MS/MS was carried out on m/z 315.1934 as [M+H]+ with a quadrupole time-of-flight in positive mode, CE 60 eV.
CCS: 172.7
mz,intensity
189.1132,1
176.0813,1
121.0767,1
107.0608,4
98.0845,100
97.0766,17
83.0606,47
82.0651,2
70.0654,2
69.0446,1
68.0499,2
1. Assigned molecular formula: C16H22N6O
2. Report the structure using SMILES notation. Cc1cc(C(=O)N2CCN(C)C(c3nccn3C)C2)nc(C)n1
